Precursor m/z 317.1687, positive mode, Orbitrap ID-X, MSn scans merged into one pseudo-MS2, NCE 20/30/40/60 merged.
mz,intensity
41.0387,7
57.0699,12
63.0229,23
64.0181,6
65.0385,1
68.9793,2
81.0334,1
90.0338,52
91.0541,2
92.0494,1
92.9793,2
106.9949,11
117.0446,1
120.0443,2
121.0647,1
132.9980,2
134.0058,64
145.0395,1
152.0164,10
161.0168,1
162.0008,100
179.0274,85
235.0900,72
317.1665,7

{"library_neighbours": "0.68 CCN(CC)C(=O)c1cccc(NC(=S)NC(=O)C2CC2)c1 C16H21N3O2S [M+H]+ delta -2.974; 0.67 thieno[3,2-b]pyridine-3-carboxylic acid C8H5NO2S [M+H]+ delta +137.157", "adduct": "[M+H]+", "neutral_mass": "316.1609", "formula": "C18H24N2OS", "diagnostic_ions": "57.0699 = butyl cation", "groups": "thioether; benzene ring; pyrimidine", "smiles": "CCCCSc1nc2ccccc2c(=O)n1C1CCCCC1"}
